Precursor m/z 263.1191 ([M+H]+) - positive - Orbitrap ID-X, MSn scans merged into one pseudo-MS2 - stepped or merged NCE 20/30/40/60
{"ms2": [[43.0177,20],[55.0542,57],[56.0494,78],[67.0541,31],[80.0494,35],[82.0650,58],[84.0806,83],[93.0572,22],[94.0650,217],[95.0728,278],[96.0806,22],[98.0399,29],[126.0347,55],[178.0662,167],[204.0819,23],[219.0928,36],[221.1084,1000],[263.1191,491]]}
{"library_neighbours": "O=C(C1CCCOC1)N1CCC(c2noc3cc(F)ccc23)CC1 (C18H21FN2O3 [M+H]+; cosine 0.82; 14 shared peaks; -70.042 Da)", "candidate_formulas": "C14H15FN2O2 (+0.3 ppm), C6H17ClF2N6O (-0.8 ppm), C7H15FN8S (-2.4 ppm), C11H19ClF4 (+2.6 ppm); 10 CHNOPSFCl formulas within 5 ppm", "formula": "C14H15FN2O2", "fragments": "221.1084 C12H14FN2O+, 178.0662 C10H9FNO+, 95.0728 C6H9N+, 94.0650 C6H8N+, 84.0806 C5H10N+, 82.0650 C5H8N+, 56.0494 C3H6N+, 55.0542 C4H7+", "smiles": "CC(=O)N1CCC(c2noc3ccc(F)cc23)CC1"}
